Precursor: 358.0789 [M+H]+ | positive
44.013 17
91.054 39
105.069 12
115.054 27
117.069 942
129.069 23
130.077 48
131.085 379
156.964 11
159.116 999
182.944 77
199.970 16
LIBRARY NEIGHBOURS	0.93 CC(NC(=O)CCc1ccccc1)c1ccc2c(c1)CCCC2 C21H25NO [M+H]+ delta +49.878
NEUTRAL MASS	357.0728
FORMULA	C19H20BrNO
FRAGMENTS	159.116 C12H15+; 131.085 C10H11+; 117.069 C9H9+
SMILES	CC(NC(=O)c1ccc(Br)cc1)c1ccc2c(c1)CCCC2
INSTRUMENT	Orbitrap ID-X
COLLISION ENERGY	NCE 60%
